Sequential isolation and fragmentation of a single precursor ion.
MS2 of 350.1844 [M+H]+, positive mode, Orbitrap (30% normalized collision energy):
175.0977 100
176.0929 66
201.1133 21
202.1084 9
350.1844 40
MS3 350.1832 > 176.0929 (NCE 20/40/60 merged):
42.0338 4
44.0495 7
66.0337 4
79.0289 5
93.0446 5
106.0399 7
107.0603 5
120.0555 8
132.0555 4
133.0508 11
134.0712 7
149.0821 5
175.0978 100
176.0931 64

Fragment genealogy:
C17H20N9+ -(C9H10N4)-> C8H10N5+
1. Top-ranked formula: C17H19N9
2. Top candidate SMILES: Cc1cc2c(N3CCN(c4ncnc5c4ncn5C)CC3)nccn2n1
